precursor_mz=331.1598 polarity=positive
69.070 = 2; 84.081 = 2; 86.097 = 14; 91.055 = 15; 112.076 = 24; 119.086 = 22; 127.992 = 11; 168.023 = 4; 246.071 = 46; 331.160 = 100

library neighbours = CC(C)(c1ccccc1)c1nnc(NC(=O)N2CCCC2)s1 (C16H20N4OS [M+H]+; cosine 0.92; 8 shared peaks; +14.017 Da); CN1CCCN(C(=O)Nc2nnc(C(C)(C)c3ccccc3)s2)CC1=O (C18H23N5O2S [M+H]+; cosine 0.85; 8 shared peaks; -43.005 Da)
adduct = [M+H]+
neutral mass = 330.1514
formula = C17H22N4OS
fragments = 246.071 C12H12N3OS+, 168.023 C6H6N3OS+, 127.992 C3H2N3OS+, 119.086 C9H11+, 112.076 C6H10NO+, 86.097 C5H12N+
rdbe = 9
smiles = CC1CCCN1C(=O)Nc1nnc(C(C)(C)c2ccccc2)s1
instrument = Bruker timsTOF Pro 2
collision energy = stepped 20/40/60 eV
ccs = 184.0
